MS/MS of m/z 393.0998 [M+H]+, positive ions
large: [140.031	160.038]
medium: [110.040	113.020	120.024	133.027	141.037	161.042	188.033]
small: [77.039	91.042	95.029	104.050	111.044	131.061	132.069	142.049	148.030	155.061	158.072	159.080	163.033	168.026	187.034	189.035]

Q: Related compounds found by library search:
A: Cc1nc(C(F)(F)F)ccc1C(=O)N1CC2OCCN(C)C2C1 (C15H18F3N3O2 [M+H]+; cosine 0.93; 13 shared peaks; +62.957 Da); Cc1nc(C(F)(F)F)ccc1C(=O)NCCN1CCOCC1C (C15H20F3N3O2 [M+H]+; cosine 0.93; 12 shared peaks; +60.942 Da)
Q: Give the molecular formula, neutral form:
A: C18H15F3N4OS
Q: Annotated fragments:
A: 188.033 C8H5F3NO+, 160.038 C7H5F3N+, 120.024 C7H3FN+
Q: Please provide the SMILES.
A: CSc1cnn(-c2ccccc2)c1NC(=O)c1ccc(C(F)(F)F)nc1C
Q: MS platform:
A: Bruker timsTOF Pro 2
Q: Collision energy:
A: 60 eV
Q: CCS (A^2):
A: 191.8
